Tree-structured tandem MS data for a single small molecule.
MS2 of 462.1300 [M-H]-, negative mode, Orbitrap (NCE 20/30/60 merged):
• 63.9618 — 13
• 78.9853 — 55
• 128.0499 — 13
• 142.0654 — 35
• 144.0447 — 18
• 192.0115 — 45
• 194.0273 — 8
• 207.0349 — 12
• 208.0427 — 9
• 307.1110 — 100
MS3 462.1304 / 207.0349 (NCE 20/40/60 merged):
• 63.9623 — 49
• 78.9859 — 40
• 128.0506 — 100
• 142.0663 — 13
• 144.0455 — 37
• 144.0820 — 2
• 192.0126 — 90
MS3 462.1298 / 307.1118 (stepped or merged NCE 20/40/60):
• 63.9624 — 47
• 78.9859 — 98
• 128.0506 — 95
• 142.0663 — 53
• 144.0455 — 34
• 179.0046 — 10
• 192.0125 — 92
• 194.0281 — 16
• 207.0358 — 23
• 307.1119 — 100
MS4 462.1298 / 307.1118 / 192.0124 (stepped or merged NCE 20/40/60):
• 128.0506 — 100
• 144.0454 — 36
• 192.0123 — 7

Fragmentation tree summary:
C22H22F2N3O4S-, minus C7H3F2NO gives C15H19N2O3S-, minus C6H13NO gives C9H6NO2S-
Q: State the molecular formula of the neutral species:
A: C22H23F2N3O4S
Q: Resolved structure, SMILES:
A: CCN(CC)C(=O)Cn1cc(S(=O)(=O)CC(=O)Nc2ccc(F)cc2F)c2ccccc21
